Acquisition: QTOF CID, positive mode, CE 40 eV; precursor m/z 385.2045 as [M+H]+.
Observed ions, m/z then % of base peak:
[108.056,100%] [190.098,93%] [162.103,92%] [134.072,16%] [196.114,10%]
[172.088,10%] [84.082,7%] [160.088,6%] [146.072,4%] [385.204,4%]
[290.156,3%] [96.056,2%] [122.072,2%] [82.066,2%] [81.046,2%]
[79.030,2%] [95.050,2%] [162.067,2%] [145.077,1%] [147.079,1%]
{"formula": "C21H25FN4O2", "name": "2-{4-[4-(4-fluorophenoxy)piperidine-1-carbonyl]piperidin-1-yl}pyrazine", "smiles": "O=C(C1CCN(c2cnccn2)CC1)N1CCC(Oc2ccc(F)cc2)CC1"}
